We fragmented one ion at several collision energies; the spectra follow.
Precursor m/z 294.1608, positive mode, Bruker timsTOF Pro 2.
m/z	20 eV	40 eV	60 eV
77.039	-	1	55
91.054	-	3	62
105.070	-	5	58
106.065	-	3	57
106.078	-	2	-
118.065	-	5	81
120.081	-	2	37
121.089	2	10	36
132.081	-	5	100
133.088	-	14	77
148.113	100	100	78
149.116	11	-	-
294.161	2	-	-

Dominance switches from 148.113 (C10H14N+) to 132.081 (C9H10N+) across the collision energy range.
Precursor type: [M+H]+. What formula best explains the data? C18H19N3O. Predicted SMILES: Cc1cc(C)cc(NC(C)C(=O)Nc2cccc(C#N)c2)c1.
